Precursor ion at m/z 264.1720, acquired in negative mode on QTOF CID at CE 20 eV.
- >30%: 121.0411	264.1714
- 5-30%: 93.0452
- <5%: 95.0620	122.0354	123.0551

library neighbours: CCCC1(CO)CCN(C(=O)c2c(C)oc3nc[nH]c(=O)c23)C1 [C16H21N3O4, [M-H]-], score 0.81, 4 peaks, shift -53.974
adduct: [M-H]-
formula: C14H23N3O2
fragments: 121.0411 C6H5N2O-, 95.0620 C5H7N2-, 93.0452 C5H5N2-
smiles: Cc1cc(CC(=O)N2CCC(CO)(C(C)C)C2)n[nH]1
name: 1-[3-(hydroxymethyl)-3-(propan-2-yl)pyrrolidin-1-yl]-2-(5-methyl-1H-pyrazol-3-yl)ethan-1-one
